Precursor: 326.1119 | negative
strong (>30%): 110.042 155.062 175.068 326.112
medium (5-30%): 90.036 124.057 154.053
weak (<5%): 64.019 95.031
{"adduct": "[M-H]-", "neutral_mass": "327.1183", "candidate_formulas": "C10H22N3O7P (-1.1 ppm), C13H21N5OS2 (+1.3 ppm), C18H15F2N3O (+2.6 ppm), C17H20ClF2NO (-3.0 ppm), C14H22N3O2PS (+6.5 ppm); 51 CHNOPSFCl formulas within 10 ppm", "formula": "C18H15F2N3O", "precursor_ion": "C18H14F2N3O-", "fragments": "175.068 C10H8FN2-; 155.062 C10H7N2-; 110.042 C6H5FN-", "smiles": "Cc1c(F)cccc1NC(=O)c1cnn(-c2ccccc2F)c1C", "instrument": "Bruker timsTOF Pro 2", "collision_energy": "stepped 20/40/60 eV", "ccs": "179.8"}
